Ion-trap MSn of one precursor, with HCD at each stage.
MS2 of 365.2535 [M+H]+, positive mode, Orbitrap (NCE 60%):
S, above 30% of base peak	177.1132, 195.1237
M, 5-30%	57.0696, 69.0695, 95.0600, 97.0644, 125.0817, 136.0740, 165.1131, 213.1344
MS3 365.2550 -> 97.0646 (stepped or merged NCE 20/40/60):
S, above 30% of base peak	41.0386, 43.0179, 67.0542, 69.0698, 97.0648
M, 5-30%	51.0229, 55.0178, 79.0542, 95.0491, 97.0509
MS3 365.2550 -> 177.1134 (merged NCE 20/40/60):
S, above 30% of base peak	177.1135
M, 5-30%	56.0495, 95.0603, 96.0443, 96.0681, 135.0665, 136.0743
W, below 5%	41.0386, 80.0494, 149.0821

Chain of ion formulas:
C19H33N4O3+ -(C13H24N4O2)-> C6H9O+
C19H33N4O3+ -(C10H20O3)-> C9H13N4+
1. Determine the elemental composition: C19H32N4O3
2. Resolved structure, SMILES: CC(C)Cn1c(C2CCCO2)nnc1N1CC(C)OC2(CCOCC2)C1
